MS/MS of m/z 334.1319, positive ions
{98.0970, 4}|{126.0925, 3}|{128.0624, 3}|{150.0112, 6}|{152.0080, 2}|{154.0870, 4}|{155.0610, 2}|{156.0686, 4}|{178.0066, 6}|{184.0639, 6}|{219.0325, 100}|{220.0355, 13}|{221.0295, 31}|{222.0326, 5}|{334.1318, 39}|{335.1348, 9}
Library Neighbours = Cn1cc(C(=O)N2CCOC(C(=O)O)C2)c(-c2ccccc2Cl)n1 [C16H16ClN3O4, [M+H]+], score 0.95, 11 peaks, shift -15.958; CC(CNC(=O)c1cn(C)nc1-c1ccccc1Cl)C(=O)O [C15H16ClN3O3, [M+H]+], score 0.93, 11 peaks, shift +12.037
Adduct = [M+H]+
Formula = C17H20ClN3O2
Precursor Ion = C17H21ClN3O2+
Fragments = 219.0325 C11H8ClN2O+, 156.0686 C10H8N2+, 98.0970 C6H12N+
Smiles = Cn1cc(C(=O)N2CCC(CCO)C2)c(-c2ccccc2Cl)n1
Instrument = Bruker timsTOF Pro 2
Collision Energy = 20/40/60 eV combined
Ccs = 175.9
